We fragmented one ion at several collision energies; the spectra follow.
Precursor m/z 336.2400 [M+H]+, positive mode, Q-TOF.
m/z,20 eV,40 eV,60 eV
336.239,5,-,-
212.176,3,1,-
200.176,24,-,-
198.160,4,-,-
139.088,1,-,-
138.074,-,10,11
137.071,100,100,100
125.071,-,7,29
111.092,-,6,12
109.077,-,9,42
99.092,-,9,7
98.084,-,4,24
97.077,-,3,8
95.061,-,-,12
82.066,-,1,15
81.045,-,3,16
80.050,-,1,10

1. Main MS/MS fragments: 200.176 C10H22N3O+; 137.071 C7H9N2O+; 125.071 C6H9N2O+; 111.092 C6H11N2+; 109.077 C6H9N2+; 98.084 C5H10N2+; 95.061 C5H7N2+; 82.066 C5H8N+
2. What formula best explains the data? C17H29N5O2
3. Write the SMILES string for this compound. CCC(C)NC(=O)CN1CCN(Cc2cnc3n2CCOC3)CC1
